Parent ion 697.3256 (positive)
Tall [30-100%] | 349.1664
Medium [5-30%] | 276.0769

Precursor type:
[2M+H]+
What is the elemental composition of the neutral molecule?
C20H20N4O2
Fragment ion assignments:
349.1664 C20H21N4O2+; 276.0769 C16H10N3O2+
Rings/DBs:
13
Compound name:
N-[3-(diethylcarbamoyl)phenyl]quinoxaline-2-carboxamide
Proposed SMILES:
CCN(CC)C(=O)c1cccc(NC(=O)c2cnc3ccccc3n2)c1
MS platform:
Bruker timsTOF Pro 2
CE:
40 eV
CCS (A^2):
258.8
